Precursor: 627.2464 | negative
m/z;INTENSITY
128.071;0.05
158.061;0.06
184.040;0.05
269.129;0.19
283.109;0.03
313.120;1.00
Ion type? [2M-H]-. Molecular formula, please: C17H18N2O4. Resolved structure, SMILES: CC1(C(=O)O)CCN(C(=O)Cn2ccc(=O)c3ccccc32)C1. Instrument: Bruker timsTOF Pro 2. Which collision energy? 40 eV. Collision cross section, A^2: 245.6.
